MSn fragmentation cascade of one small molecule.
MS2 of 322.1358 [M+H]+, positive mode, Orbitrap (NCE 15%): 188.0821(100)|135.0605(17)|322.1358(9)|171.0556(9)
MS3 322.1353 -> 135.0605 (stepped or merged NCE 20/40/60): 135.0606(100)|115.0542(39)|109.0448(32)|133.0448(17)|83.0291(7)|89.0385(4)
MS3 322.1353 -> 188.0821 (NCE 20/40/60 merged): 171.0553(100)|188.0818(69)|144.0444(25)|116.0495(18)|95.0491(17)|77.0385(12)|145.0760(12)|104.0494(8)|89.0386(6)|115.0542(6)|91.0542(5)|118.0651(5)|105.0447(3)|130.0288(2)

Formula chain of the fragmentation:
C19H17FN3O+ -(C10H9N3O)-> C9H8F+
C19H17FN3O+ -(C9H7F)-> C10H10N3O+
Q: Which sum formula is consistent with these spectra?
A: C19H16FN3O
Q: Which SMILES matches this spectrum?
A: O=C(NC1CCc2ccc(F)cc21)c1cn[nH]c1-c1ccccc1
